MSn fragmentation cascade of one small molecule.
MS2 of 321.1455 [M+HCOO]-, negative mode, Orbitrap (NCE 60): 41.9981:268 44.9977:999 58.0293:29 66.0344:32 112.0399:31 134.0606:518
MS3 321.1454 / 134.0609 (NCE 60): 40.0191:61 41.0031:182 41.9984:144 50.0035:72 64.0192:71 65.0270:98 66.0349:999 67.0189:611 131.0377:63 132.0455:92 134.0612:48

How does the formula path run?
C16H21N2O5-, minus C8H13NO4 gives C8H8NO-
formula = C15H20N2O3
smiles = O=C(NCCC1(O)CCC1)Nc1cccc2c1CCO2
